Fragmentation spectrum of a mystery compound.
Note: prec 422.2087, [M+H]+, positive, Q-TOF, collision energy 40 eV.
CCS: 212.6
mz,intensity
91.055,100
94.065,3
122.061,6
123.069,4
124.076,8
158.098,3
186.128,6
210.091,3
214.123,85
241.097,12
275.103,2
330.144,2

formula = C24H27N3O4
smiles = C12CC(CN(Cc3ccccc3)C1)C2C(=O)Nc1cccc(C(=O)NCC(=O)OC)c1
name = methyl 2-[(3-{3-benzyl-3-azabicyclo[3.1.1]heptane-6-amido}phenyl)formamido]acetate
